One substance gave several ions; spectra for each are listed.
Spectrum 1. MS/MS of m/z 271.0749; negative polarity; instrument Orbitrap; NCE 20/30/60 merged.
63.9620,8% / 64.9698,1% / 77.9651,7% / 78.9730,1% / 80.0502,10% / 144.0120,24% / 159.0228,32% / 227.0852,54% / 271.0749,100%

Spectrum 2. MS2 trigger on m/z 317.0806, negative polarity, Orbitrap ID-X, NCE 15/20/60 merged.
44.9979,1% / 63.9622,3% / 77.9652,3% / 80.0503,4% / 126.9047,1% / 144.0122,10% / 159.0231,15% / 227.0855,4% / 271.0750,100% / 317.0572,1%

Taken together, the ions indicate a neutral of 272.0822 from 271.0749 as [M-H]-; 272.0824 from 317.0806 as [M+HCOO]-.
1. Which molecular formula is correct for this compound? C11H16N2O4S
2. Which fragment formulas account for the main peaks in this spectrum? from the [M-H]- precursor, 227.0852 C10H15N2O2S-, 159.0228 C5H7N2O2S-, 144.0120 C5H6NO2S-, 80.0502 C5H6N-, 63.9620 O2S-
3. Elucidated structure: Cn1ccc(S(=O)(=O)N2CCC(C(=O)O)CC2)c1
